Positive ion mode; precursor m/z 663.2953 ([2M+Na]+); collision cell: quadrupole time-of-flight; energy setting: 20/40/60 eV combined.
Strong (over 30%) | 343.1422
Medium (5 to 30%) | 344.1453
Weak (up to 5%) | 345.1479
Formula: C20H20N2O2
